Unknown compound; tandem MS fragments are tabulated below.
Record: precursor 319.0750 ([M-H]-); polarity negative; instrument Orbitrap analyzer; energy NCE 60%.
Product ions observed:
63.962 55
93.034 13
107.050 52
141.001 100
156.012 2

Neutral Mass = 320.0831
Fragments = 141.001 C6H5O2S-, 107.050 C7H7O-, 93.034 C6H5O-, 63.962 O2S-
Formula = C15H16N2O4S
Rdbe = 9
Smiles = Cc1ccccc1OCC(=O)NNS(=O)(=O)c1ccccc1
